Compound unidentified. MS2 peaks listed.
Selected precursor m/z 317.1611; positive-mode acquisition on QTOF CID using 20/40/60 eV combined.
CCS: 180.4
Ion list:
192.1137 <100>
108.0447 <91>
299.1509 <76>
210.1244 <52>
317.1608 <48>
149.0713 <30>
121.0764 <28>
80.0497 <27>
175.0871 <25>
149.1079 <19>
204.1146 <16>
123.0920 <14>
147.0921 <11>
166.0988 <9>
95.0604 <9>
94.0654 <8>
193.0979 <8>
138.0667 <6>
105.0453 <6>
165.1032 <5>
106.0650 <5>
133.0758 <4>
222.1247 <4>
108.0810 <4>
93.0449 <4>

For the [M+H]+ case the neutral comes to 317.1611 - 1.0073 = 316.1538 Da.
10 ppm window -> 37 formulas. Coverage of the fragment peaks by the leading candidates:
C16H20N4O3 +0.9 ppm, 99%
C13H21FN4O4 -2.7 ppm, 81%
C11H21ClN8O +3.6 ppm, 95%
C10H21N8O2P +4.2 ppm, 99%
C9H17FN10O2 +5.8 ppm, 86%
Tied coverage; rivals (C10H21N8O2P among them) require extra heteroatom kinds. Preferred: C16H20N4O3, +0.9 ppm, RDBE 9.
Assign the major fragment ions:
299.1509 C16H19N4O2+, loss of water (H2O)
210.1244 C10H16N3O2+, loss of C6H5NO
192.1137 C10H14N3O+, loss of C6H7NO2
175.0871 C10H11N2O+, loss of C6H10N2O2
149.1079 C9H13N2+, loss of C7H8N2O3
149.0713 C8H9N2O+, loss of C8H12N2O2
121.0764 C7H9N2+, loss of C9H12N2O3
108.0447 C6H6NO+, loss of C10H15N3O2
80.0497 C5H6N+, loss of C11H15N3O3
Candidate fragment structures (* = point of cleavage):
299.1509 *c1ccc(CNC(=O)c2c3c(nn2C)C(C)OC(C)C3)cn1
210.1244 *NC(=O)c1c2c(nn1C)C(C)OC(C)C2
108.0447 *Cc1ccc(O)nc1
80.0497 *c1ccc(*)nc1
The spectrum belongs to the C16H20N4O3 compound CC1Cc2c(nn(C)c2C(=O)NCc2ccc(O)nc2)C(C)O1.
